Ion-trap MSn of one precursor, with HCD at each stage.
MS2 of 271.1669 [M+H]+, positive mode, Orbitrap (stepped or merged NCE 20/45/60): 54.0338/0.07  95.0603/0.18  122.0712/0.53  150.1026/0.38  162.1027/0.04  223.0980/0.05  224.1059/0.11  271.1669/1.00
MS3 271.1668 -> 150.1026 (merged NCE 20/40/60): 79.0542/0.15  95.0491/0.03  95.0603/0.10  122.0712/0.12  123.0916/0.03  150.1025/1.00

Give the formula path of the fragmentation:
C14H19N6+ -(C6H7N3)-> C8H12N3+
What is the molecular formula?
C14H18N6
Connectivity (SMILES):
Cn1nc(N)c2c1CN(c1ncnc3c1CCCC3)C2
Proper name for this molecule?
1-methyl-5-(5,6,7,8-tetrahydroquinazolin-4-yl)-1H,4H,5H,6H-pyrrolo[3,4-c]pyrazol-3-amine
